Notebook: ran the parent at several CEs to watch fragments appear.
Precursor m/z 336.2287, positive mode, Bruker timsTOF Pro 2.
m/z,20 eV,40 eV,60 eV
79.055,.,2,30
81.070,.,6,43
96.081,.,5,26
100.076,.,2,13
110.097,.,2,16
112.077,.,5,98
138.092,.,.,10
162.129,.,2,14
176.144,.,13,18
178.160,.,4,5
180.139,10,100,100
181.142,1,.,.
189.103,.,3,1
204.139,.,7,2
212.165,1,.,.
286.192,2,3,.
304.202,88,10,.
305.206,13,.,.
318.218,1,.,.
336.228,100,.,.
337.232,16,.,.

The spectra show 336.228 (C18H30N3O3+) as the strongest signal at low energy, with 180.139 (C11H18NO+) taking its place at high energy.
In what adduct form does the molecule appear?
[M+H]+
Determine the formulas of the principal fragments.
304.202 C17H26N3O2+; 180.139 C11H18NO+; 176.144 C12H18N+; 162.129 C11H16N+; 138.092 C8H12NO+; 112.077 C6H10NO+; 110.097 C7H12N+; 100.076 C5H10NO+
Suggest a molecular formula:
C18H29N3O3
SMILES:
COC1(CN2CCCC(O)(Cc3nc(C4CC4)no3)C2)CCCC1
